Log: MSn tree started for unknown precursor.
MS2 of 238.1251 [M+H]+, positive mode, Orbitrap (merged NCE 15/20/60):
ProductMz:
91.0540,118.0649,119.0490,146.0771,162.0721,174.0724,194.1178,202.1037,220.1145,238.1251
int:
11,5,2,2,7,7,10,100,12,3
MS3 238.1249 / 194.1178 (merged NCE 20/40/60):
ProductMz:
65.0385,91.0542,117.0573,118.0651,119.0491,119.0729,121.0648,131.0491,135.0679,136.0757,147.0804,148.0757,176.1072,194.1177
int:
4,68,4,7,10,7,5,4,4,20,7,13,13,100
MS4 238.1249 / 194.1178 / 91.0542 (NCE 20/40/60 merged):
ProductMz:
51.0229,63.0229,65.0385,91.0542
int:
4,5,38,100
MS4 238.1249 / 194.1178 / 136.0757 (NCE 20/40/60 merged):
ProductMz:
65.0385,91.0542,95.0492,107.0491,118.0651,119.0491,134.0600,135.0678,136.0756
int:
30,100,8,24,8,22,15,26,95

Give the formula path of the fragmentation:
C11H17BNO4+, minus BHO2 gives C11H16NO2+, minus C4H9NO2 gives C7H7+
C11H17BNO4+, minus BHO2 gives C11H16NO2+, minus C3H6O gives C8H10NO+
Formula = C11H16BNO4
Class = Phenol ethers
Smiles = NCC1OB(O)c2c(OCCCO)cccc21
Name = Epetraborole
